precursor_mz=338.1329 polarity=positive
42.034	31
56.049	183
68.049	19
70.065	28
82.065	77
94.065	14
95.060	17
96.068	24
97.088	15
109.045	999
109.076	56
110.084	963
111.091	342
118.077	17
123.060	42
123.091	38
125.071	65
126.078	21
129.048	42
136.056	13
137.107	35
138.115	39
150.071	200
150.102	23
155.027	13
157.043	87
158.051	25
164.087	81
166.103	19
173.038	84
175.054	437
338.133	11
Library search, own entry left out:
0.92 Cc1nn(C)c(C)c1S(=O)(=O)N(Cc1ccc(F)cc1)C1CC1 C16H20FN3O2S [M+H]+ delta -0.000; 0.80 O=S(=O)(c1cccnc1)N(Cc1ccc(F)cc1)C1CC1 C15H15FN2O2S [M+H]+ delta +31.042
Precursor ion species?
[M+H]+
Monoisotopic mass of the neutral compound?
337.1260
Which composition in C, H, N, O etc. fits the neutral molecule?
C16H20FN3O2S
For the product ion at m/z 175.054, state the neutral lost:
C10H10FN
SMILES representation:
Cc1nn(C)c(C)c1S(=O)(=O)N(Cc1ccccc1F)C1CC1
Instrument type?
Orbitrap ID-X
Collision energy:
NCE 45%
